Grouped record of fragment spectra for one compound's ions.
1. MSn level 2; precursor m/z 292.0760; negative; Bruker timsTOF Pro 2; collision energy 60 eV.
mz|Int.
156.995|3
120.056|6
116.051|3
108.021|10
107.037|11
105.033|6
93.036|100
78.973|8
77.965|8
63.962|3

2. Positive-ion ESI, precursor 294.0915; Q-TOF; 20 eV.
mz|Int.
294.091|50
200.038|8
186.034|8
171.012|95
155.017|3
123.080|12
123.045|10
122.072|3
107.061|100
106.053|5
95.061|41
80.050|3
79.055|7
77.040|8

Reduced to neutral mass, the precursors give 293.0833 from 292.0760 as [M-H]-; 293.0842 from 294.0915 as [M+H]+.
formula: C13H15N3O3S
fragments: from the [M+H]+ precursor, 200.038 C8H10NO3S+, 171.012 C7H7O3S+, 107.061 C6H7N2+, 95.061 C5H7N2+, 77.040 C6H5+
smiles: COc1ccccc1S(=O)(=O)N1CC(c2cc[nH]n2)C1
name: 3-[1-(2-methoxybenzenesulfonyl)azetidin-3-yl]-1H-pyrazole
